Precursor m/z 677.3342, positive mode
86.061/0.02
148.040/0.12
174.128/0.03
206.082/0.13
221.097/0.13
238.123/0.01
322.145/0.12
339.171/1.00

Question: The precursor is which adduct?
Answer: [2M+H]+
Question: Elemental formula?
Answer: C20H22N2O3
Question: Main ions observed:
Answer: 339.171 C20H23N2O3+, 322.145 C20H20NO3+, 221.097 C16H13O+, 206.082 C11H12NO3+, 148.040 C8H6NO2+
Question: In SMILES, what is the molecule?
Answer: Cc1ccccc1C1CN(C(=O)c2ccc(C(N)=O)cc2)C(C)CO1
Question: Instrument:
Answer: Bruker timsTOF Pro 2
Question: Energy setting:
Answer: 40 eV
Question: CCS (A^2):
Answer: 250.9
